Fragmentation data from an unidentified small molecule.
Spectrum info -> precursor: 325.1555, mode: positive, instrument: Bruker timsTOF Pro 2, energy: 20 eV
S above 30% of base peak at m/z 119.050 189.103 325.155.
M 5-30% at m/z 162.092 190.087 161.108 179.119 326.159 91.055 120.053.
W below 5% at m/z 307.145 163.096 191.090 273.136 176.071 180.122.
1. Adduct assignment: [M+H]+
2. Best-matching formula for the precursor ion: C19H21N2O3+
3. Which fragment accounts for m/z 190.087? C11H12NO2+
4. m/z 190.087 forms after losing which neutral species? C8H9NO
5. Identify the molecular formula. C19H20N2O3
6. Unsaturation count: 11
7. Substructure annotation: amide; benzene ring
8. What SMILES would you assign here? Cc1cccc(C(=O)NCCNC(=O)C2COc3ccccc32)c1
